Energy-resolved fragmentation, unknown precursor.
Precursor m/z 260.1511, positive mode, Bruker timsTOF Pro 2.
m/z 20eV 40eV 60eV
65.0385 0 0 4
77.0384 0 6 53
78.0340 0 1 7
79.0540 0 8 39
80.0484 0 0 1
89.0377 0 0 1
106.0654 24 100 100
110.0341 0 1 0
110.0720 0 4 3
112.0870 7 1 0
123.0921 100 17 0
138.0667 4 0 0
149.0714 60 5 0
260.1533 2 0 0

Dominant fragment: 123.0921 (C7H11N2+) at low energy, 106.0654 (C7H8N+) at high energy.
The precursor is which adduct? [M+H]+. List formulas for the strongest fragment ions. 149.0714 C8H9N2O+, 123.0921 C7H11N2+, 106.0654 C7H8N+, 77.0384 C6H5+. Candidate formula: C13H17N5O. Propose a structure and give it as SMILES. CCn1cc(NC(=O)NCc2ncccc2C)cn1.
